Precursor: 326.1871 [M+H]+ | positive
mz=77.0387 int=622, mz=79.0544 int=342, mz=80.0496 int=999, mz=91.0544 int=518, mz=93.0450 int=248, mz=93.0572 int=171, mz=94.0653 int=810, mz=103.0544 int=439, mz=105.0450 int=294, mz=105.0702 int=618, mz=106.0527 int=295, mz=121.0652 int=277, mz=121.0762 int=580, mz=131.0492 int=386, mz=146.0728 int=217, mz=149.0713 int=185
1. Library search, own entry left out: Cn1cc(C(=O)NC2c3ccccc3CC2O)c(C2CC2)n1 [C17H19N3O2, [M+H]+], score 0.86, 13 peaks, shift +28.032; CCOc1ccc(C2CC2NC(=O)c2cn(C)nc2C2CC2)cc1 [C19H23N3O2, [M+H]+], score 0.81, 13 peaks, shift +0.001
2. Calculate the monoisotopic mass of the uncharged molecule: 325.1790
3. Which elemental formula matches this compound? C19H23N3O2
4. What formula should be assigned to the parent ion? C19H24N3O2+
5. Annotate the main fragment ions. 131.0492 C9H7O+, 121.0762 C7H9N2+, 105.0702 C8H9+, 103.0544 C8H7+, 91.0544 C7H7+, 80.0496 C5H6N+, 79.0544 C6H7+, 77.0387 C6H5+
6. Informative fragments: 77.0387 = phenyl
7. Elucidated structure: Cn1cc(C(=O)NCC2(c3ccccc3OC)CC2)c(C2CC2)n1
8. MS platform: Bruker timsTOF Pro 2
9. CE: 60 eV
10. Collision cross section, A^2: 178.6
